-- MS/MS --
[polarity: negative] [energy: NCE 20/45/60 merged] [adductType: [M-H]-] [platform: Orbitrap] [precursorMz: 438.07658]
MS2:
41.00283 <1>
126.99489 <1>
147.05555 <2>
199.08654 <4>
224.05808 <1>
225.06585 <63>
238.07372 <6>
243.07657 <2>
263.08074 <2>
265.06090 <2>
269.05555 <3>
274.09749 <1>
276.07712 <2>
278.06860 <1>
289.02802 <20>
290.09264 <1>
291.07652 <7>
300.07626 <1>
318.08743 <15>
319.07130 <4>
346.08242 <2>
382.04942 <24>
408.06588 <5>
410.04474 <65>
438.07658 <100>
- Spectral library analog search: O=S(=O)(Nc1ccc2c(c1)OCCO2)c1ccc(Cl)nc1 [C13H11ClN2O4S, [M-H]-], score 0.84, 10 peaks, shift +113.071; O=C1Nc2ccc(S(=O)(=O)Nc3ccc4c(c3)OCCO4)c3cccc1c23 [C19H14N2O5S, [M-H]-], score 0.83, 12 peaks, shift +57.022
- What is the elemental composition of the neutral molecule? C21H17N3O6S
- Formula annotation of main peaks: 410.04474 C19H12N3O6S-, 408.06588 C20H14N3O5S-, 382.04942 C18H12N3O5S-, 289.02802 C13H9N2O4S-, 225.06585 C13H9N2O2-
- Compound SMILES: CN1C(=O)c2cc(S(=O)(=O)Nc3ccc4c(c3)OCCO4)ccc2Oc2cccnc21
